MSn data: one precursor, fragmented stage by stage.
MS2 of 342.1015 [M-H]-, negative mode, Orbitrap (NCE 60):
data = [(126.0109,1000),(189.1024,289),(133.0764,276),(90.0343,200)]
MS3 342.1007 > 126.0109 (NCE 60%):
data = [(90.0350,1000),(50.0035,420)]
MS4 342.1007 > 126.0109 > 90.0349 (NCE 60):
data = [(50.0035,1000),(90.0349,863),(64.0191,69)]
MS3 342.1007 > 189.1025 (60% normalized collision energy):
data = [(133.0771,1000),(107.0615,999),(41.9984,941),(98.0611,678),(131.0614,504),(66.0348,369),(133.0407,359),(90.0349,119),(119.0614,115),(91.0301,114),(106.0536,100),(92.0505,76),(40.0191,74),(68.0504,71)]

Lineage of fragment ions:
C18H17ClN3O2- -(C12H12N2O2)-> C6H5ClN- -(ClH)-> C6H4N-
C18H17ClN3O2- -(C7H4ClNO)-> C11H13N2O-
{"formula": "C18H18ClN3O2", "smiles": "O=C(Nc1cccc(N2CCCCC2=O)c1)Nc1ccccc1Cl"}
